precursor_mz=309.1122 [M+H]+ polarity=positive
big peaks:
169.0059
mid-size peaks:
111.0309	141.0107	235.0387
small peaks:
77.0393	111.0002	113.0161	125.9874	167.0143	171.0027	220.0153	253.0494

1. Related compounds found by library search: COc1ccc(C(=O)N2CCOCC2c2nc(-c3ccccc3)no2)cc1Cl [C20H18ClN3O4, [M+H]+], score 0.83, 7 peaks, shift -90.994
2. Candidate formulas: C7H16F4N6OS (+2.2 ppm), C14H17ClN4O2 (+3.0 ppm), C11H21ClN4O2S (-8.0 ppm), C7H13F5N6O2 (+9.4 ppm); 52 CHNOPSFCl formulas within 10 ppm
3. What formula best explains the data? C14H17ClN4O2
4. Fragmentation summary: 253.0494 C10H10ClN4O2+; 235.0387 C10H8ClN4O+; 169.0059 C8H6ClO2+; 141.0107 C7H6ClO+; 111.0309 C3H3N4O+; 111.0002 C6H4Cl+; 77.0393 C6H5+
5. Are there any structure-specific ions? 77.0393 = phenyl
6. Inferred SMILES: COc1cc(C(=O)Nc2ncnn2C(C)(C)C)ccc1Cl
7. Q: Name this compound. N-(1-tert-butyl-1H-1,2,4-triazol-5-yl)-4-chloro-3-methoxybenzamide
8. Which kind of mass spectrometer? Bruker timsTOF Pro 2
9. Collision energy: 40 eV
